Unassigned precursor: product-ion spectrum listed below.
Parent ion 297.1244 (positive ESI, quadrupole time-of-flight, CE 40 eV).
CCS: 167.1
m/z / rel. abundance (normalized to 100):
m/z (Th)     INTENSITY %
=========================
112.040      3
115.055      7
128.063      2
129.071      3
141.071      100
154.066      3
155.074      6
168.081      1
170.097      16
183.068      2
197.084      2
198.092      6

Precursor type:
[M+H]+
Anyone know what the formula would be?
C17H16N2O3
Which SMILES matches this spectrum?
Cc1cc(OCC(=O)N(C)c2cccc3ccccc23)no1
